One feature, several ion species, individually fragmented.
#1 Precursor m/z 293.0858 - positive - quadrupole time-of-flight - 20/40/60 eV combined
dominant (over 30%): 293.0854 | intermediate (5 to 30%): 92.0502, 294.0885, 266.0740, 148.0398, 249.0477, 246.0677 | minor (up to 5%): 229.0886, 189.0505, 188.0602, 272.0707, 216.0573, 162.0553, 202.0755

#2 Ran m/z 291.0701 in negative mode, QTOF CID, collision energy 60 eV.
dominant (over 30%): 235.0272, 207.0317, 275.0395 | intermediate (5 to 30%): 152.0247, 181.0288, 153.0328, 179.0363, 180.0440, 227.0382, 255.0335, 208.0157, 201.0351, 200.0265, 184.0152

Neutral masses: 292.0785 from 293.0858 as [M+H]+, 292.0774 from 291.0701 as [M-H]-.
FORMULA: C13H10F2N4O2
FRAGMENTS: from the [M+H]+ precursor, 229.0886 C12H10FN4+, 148.0398 C8H6NO2+
SMILES: Cn1c(=O)oc2cc(Nc3cc(C(F)F)ncn3)ccc21
